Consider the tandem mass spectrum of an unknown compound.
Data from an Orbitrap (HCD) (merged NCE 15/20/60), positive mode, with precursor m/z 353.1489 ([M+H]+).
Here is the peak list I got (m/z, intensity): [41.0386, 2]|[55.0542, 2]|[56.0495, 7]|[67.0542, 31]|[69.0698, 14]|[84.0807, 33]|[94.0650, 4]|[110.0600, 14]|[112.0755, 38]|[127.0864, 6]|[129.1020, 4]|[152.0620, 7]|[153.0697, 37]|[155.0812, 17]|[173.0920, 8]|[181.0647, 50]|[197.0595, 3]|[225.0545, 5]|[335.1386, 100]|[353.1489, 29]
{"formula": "C20H20N2O4", "smiles": "NC(=O)C1CCN(C(=O)c2ccccc2-c2ccccc2C(=O)O)CC1", "name": "2'-(4-carbamoylpiperidine-1-carbonyl)-[1,1'-biphenyl]-2-carboxylic acid"}
